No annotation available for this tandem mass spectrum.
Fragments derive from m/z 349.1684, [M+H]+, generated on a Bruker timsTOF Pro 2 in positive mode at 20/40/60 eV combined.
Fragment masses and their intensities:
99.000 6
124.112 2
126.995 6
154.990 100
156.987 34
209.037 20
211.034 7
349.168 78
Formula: C19H25ClN2O2
Groups: amide; tertiary amine; benzene ring; pyrrolidine; aryl chloride
Smiles: O=C(NCC1CCN(C2CC2)C1)c1ccc(OC2CCC2)cc1Cl
